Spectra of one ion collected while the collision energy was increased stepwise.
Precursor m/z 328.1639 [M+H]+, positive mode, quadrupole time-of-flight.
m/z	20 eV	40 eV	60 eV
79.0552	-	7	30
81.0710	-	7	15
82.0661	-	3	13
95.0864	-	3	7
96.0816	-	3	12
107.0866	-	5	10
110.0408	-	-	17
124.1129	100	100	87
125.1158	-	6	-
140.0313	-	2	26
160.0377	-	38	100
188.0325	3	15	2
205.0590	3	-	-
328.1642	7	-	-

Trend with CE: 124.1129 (C8H14N+) dominant early, 160.0377 (C7H5F3N+) dominant late.
Q: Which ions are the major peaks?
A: 188.0325 C8H5F3NO+; 160.0377 C7H5F3N+; 124.1129 C8H14N+; 96.0816 C6H10N+; 82.0661 C5H8N+; 81.0710 C6H9+
Q: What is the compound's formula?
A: C16H20F3N3O
Q: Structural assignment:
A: c1(CC(=O)NC2CCC3(CC2)CC3N)cccc(C(F)(F)F)n1
Q: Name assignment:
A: N-{1-aminospiro[2.5]octan-6-yl}-2-[6-(trifluoromethyl)pyridin-2-yl]acetamide
